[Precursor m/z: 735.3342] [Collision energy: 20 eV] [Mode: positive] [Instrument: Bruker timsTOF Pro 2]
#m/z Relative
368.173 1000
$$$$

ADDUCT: [2M+H]+
FORMULA: C19H21N5O3
FRAGMENTS: 368.173 C19H22N5O3+
